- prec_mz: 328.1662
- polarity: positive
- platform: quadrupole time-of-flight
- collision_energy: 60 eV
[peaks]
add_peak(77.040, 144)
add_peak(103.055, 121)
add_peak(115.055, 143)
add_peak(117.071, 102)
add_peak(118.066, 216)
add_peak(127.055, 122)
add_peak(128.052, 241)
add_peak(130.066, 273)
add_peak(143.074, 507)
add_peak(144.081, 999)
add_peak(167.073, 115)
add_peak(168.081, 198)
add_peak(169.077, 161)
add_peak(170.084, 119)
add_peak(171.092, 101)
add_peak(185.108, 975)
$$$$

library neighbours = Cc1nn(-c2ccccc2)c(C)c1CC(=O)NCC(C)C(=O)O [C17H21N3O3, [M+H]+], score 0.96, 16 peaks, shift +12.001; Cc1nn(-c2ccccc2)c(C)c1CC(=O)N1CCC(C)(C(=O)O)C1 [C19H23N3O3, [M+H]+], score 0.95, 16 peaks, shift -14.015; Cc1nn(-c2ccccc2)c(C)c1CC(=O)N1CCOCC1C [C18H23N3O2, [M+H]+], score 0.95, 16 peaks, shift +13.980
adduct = [M+H]+
formula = C18H21N3O3
fragments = 185.108 C12H13N2+; 169.077 C11H9N2+; 168.081 C12H10N+
smiles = Cc1nn(-c2ccccc2)c(C)c1CC(=O)N1CCC(C(=O)O)C1
